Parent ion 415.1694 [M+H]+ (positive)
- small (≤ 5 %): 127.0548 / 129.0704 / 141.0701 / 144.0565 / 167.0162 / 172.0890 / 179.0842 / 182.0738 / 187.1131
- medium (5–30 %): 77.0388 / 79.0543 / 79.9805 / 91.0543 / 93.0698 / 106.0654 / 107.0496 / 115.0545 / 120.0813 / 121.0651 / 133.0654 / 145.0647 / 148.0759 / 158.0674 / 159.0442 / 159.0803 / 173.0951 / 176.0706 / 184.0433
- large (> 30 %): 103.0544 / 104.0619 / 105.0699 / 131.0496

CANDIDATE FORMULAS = C15H23F5N6S (-0.9 ppm), C22H26N2O4S (+1.9 ppm), C21H29F2O2PS (+6.6 ppm), C22H23FN2O5 (+7.3 ppm), C10H23F5N8O2S (+8.8 ppm); 155 CHNOPSFCl formulas within 10 ppm
FORMULA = C22H26N2O4S
DIAGNOSTIC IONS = 77.0388 = phenyl
RDBE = 11
SMILES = CC(NC(=O)C1CC12CC(C)(C)Oc1ccccc12)c1cccc(S(N)(=O)=O)c1
INSTRUMENT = Bruker timsTOF Pro 2
COLLISION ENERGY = 60 eV
CCS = 193.0
